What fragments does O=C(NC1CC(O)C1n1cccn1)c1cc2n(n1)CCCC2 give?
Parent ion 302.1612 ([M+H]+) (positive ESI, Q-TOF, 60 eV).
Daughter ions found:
{149.0716, 999} <C8H9N2O+>
{77.0393, 128}
{79.0187, 82}
{91.0550, 75}
